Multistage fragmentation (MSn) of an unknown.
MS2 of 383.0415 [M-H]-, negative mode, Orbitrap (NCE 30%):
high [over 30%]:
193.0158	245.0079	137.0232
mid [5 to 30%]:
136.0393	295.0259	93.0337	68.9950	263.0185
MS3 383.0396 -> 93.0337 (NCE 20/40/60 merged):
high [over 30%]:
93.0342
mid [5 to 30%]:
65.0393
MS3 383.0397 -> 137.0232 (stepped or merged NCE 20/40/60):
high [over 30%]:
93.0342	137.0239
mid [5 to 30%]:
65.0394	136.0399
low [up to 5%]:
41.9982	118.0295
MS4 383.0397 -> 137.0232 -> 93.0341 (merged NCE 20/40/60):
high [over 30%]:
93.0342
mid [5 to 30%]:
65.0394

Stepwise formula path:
C17H11ClF3N2O3- -(C11H6ClF3N2O2)-> C6H5O-
Question: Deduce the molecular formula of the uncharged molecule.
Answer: C17H12ClF3N2O3
Question: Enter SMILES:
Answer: O=C(c1ccccc1O)N1N=C(c2ccc(Cl)cc2)CC1(O)C(F)(F)F
